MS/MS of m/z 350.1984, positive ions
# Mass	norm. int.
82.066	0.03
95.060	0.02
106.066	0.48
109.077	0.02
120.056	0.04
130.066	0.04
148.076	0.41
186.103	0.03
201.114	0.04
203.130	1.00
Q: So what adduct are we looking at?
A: [M+H]+
Q: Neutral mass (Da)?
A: 349.1903
Q: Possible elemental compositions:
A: C18H28N3O2P (-2.3 ppm), C20H23N5O (+2.5 ppm), C16H28FNO6 (+3.0 ppm), C20H31NS2 (+3.8 ppm), C19H27NO5 (+6.3 ppm); 27 CHNOPSFCl formulas within 10 ppm
Q: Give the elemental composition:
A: C20H23N5O
Q: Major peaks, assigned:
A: 203.130 C11H15N4+, 148.076 C9H10NO+, 106.066 C7H8N+
Q: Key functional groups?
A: amide; tertiary amine; benzene ring; pyridine; piperidine
Q: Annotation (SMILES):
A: CC(=O)Nc1ccccc1CN1CCC(c2nnc3ccccn23)CC1
Q: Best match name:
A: N-{2-[(4-{[1,2,4]triazolo[4,3-a]pyridin-3-yl}piperidin-1-yl)methyl]phenyl}acetamide
Q: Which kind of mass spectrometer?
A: Bruker timsTOF Pro 2
Q: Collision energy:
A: 40 eV
Q: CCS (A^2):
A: 184.1
